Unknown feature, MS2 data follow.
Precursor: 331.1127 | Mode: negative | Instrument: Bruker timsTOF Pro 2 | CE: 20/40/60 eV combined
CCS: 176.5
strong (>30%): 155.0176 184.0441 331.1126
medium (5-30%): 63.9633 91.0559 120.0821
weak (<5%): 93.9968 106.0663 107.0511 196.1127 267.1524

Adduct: [M-H]-
Formula: C17H20N2O3S
Smiles: Cc1ccc(NC(=O)CN(C)S(=O)(=O)c2cccc(C)c2)cc1
Name: 2-(N-methyl-3-methylbenzenesulfonamido)-N-(4-methylphenyl)acetamide
